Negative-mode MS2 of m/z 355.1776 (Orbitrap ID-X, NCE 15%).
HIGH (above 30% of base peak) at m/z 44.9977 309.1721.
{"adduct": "[M+HCOO]-", "neutral_mass": "310.1794", "formula": "C18H22N4O", "fragments": "309.1721 C18H21N4O-", "neutral_losses": "CH2O2 (formic acid from the adduct) to 309.1721", "smiles": "O=C(CCc1ccccc1)N1CCC(Nc2ccncn2)CC1"}
